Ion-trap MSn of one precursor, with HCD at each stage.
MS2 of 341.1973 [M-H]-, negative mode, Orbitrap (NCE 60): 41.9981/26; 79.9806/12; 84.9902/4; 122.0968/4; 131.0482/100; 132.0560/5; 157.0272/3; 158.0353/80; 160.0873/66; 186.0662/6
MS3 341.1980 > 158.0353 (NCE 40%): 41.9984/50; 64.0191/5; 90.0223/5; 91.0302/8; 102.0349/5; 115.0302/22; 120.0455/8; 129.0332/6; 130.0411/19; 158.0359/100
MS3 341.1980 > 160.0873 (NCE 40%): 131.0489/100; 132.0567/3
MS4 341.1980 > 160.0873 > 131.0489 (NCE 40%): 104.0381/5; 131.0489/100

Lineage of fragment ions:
C19H25N4O2- -(C11H21NO)-> C8H4N3O-
C19H25N4O2- -(C10H15NO2)-> C9H10N3- -(C2H5)-> C7H5N3-
formula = C19H26N4O2
smiles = C1CC(C2CCCN2C(=O)Nc2ccc3cnn(CC)c3c2)CCO1
